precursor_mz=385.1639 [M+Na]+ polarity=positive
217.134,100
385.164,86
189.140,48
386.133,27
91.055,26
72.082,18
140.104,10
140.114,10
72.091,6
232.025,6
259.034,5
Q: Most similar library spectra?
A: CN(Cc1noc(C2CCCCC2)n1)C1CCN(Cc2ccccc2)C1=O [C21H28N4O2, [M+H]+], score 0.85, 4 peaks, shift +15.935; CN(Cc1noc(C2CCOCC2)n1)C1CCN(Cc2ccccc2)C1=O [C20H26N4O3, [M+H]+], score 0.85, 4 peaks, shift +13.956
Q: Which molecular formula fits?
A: C21H22N4O2
Q: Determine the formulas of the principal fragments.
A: 217.134 C13H17N2O+, 189.140 C12H17N2+, 91.055 C7H7+
Q: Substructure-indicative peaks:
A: 91.055 = benzyl/tropylium
Q: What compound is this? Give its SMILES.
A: CN(Cc1noc(-c2ccccc2)n1)C1CCN(Cc2ccccc2)C1=O
Q: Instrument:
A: Bruker timsTOF Pro 2
Q: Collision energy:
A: stepped 20/40/60 eV
Q: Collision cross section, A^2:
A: 198.1
